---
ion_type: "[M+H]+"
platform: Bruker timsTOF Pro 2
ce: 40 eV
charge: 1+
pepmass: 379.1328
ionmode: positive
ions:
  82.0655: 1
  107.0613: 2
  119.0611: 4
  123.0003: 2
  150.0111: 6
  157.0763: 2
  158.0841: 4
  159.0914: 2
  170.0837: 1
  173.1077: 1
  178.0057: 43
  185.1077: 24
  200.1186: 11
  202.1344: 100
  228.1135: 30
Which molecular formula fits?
C21H19ClN4O
Moieties:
amide; benzene ring; indole; piperidine; imidazole; aryl chloride
Propose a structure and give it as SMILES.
O=C(c1cc2cc(Cl)ccc2[nH]1)N1CCC(c2nc3ccccc3[nH]2)CC1
Assigned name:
2-[1-(5-chloro-1H-indole-2-carbonyl)piperidin-4-yl]-1H-1,3-benzodiazole
